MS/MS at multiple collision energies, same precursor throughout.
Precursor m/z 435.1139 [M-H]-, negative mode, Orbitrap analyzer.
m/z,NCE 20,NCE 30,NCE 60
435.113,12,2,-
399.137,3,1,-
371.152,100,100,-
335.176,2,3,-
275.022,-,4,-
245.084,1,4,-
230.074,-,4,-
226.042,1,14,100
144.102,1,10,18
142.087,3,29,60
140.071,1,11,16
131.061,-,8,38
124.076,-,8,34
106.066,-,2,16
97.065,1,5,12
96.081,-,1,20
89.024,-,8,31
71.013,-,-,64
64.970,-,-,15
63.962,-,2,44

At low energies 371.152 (C21H24ClN2O2-) dominates the spectrum; 226.042 (C14H9ClN-) does so at high energies.
Question: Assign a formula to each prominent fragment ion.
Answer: 371.152 C21H24ClN2O2-, 226.042 C14H9ClN-, 144.102 C7H14NO2-, 142.087 C7H12NO2-, 131.061 C8H7N2-, 124.076 C7H10NO-, 106.066 C7H8N-, 97.065 C6H9O-
Question: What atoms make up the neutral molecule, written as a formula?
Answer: C21H25ClN2O4S
Question: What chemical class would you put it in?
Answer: Lipids and lipid-like molecules > Fatty Acyls > Fatty acids and conjugates
Question: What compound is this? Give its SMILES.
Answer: CN1c2ccccc2C(NCCCCCCC(=O)O)c2ccc(Cl)cc2S1(=O)=O
Question: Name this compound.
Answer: Tianeptine
